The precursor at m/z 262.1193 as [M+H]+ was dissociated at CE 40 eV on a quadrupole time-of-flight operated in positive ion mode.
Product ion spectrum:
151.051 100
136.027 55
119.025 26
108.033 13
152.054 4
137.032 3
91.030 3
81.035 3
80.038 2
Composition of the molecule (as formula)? C13H15N3O3. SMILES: COc1ccc(NC(=O)N(C)Cc2ccco2)cn1. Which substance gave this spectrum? 3-[(furan-2-yl)methyl]-1-(6-methoxypyridin-3-yl)-3-methylurea.
